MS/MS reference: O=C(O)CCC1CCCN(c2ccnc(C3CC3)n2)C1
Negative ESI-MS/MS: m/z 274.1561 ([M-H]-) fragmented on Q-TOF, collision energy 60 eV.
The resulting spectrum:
* 65.015 -> 4
* 91.030 -> 31
* 92.025 -> 31
* 118.040 -> 3
* 118.054 -> 4
* 119.061 -> 15
* 134.072 -> 100
* 148.087 -> 9
Collision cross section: 174.5
